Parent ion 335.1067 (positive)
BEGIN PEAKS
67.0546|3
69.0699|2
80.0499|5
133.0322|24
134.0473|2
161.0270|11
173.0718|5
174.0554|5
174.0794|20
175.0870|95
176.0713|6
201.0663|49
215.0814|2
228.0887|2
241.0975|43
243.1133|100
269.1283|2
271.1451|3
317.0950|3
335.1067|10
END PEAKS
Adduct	[M+H]+
Candidate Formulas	C16H18N2O4S (+2.1 ppm), C14H15FN6OS (-5.3 ppm), C9H21ClFN4O4P (+6.4 ppm), C11H22ClF2N2O3P (-9.1 ppm); 88 CHNOPSFCl formulas within 10 ppm
Formula	C16H18N2O4S
Smiles	O=C(CC1CCS(=O)(=O)C1)Nc1ccc2nc(C3CC3)oc2c1
Name	N-(2-cyclopropyl-1,3-benzoxazol-6-yl)-2-(1,1-dioxo-1lambda6-thiolan-3-yl)acetamide
Instrument	Bruker timsTOF Pro 2
Collision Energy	40 eV
Ccs	183.5
